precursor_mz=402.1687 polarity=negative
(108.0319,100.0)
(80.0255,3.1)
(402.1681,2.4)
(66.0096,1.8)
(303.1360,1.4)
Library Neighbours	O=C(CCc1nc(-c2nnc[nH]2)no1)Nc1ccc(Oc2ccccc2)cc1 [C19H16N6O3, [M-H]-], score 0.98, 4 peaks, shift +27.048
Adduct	[M-H]-
Formula	C21H21N7O2
Smiles	CC(Nc1ccc(NC(=O)CCc2nc(-c3nnc[nH]3)no2)cc1)c1ccccc1
Name	N-{4-[(1-phenylethyl)amino]phenyl}-3-[3-(4H-1,2,4-triazol-3-yl)-1,2,4-oxadiazol-5-yl]propanamide
Instrument	Bruker timsTOF Pro 2
Collision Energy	stepped 20/40/60 eV
Ccs	190.7
